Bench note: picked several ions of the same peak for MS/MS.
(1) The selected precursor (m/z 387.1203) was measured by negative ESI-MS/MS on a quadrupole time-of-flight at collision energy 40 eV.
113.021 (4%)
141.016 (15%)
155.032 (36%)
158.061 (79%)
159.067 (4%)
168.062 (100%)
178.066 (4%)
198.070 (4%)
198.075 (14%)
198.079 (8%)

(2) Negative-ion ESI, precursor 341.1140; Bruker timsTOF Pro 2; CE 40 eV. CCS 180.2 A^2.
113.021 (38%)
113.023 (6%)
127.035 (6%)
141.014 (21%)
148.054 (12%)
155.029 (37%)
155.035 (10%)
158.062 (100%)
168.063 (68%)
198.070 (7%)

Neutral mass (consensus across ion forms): 342.1221 from 387.1203 as [M+HCOO]-; 342.1213 from 341.1140 as [M-H]-
- What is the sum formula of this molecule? C16H20F2N2O2S
- Annotated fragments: from the [M-H]- precursor, 168.063 C9H8F2N-, 158.062 C10H8NO-, 155.029 C6H7N2OS-, 113.021 C6H3F2-
- Putative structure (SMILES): O=C(NC1CCSCC1)N1CCOC(c2ccc(F)c(F)c2)C1
